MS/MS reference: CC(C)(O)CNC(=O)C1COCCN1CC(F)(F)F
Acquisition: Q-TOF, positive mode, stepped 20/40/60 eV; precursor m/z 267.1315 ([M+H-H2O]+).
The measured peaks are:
m/z 168.064, intensità 100
m/z 267.131, intensità 23
m/z 100.077, intensità 17
m/z 140.069, intensità 15
m/z 112.037, intensità 13
m/z 92.031, intensità 7
m/z 110.021, intensità 6
m/z 138.054, intensità 3
m/z 85.052, intensità 3
m/z 83.011, intensità 3
CCS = 152.0
